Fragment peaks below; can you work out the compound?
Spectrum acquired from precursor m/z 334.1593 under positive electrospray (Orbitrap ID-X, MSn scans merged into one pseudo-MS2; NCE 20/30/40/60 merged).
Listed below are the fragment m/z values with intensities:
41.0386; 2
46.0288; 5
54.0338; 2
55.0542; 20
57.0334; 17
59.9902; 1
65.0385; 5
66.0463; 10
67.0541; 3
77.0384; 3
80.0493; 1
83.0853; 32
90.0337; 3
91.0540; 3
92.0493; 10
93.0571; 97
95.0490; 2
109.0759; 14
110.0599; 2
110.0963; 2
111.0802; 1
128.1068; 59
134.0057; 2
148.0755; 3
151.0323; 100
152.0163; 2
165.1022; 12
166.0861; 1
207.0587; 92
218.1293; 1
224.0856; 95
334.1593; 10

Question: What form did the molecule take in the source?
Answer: [M+H]+
Question: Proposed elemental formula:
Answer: C17H23N3O2S
Question: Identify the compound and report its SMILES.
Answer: CCC(=O)Nc1cccc(NC(=S)NC(=O)C2CCCCC2)c1
